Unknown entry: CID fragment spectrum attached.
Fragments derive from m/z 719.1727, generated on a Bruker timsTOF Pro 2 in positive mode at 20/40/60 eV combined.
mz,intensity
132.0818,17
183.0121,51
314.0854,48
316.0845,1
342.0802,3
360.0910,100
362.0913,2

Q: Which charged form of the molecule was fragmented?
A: [2M+H]+
Q: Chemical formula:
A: C18H17NO5S
Q: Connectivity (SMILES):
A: CS(=O)(=O)c1cccc(C(=O)N2Cc3ccccc3CC2C(=O)O)c1
